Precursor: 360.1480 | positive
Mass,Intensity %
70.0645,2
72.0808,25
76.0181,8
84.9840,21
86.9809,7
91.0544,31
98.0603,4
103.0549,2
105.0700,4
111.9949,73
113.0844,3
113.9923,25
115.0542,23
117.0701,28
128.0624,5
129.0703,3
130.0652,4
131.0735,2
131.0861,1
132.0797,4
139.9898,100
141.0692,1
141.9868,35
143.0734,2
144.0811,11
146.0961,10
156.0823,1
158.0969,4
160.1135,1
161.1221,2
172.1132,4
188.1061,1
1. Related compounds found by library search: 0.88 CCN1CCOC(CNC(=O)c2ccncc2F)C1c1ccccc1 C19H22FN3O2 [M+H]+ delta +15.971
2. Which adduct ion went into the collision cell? [M+H]+
3. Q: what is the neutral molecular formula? C19H22ClN3O2
4. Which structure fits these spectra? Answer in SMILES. c1ccccc1C1C(CNC(=O)c2ccncc2Cl)OCCN1CC
5. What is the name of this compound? 3-chloro-N-{[(2S,3S)-4-ethyl-3-phenylmorpholin-2-yl]methyl}pyridine-4-carboxamide
6. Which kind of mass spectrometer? Bruker timsTOF Pro 2
7. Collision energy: 60 eV
8. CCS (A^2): 183.8
